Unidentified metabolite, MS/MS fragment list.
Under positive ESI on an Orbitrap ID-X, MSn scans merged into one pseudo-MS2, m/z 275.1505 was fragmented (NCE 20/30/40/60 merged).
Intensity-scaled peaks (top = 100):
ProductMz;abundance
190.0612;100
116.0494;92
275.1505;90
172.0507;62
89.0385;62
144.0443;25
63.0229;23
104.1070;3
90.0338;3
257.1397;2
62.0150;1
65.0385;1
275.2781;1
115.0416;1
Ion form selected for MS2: [M+H]+. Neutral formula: C14H18N4O2. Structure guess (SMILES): CC(C)C(CO)NC(=O)c1cc(-c2ccncc2)n[nH]1.
